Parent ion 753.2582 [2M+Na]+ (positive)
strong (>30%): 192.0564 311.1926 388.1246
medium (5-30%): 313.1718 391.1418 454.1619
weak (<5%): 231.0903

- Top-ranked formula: C18H18F3N3O2
- Proposed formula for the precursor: C36H36F6N6NaO4+
- Putative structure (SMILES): Cc1c(C(F)(F)F)nn(C)c1NC(=O)c1oc2c(C)ccc(C)c2c1C
- Instrument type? Bruker timsTOF Pro 2
- Energy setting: 20/40/60 eV combined
- Collision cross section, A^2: 265.3
